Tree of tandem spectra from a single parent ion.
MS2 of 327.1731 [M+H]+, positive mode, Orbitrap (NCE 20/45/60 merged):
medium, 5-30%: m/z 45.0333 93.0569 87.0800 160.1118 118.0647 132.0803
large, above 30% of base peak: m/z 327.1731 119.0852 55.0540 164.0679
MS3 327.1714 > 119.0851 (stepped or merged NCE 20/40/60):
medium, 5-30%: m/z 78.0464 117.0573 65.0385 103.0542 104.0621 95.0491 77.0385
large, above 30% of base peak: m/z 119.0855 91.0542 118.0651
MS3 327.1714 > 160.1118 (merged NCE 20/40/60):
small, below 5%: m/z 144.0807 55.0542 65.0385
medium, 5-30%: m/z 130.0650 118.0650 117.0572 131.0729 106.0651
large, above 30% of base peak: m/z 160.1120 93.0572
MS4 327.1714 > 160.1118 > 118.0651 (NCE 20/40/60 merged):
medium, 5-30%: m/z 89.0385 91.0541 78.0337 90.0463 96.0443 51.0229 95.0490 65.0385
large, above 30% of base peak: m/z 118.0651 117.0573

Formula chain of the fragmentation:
C16H27N2O3S+ -(C7H16N2O3S)-> C9H11+
C16H27N2O3S+ -(C5H13NO3S)-> C11H14N+ -(C3H6)-> C8H8N+
Provide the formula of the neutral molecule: C16H26N2O3S. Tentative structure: COCC(C)CS(=O)(=O)N1CCCC1CCc1ccccn1.
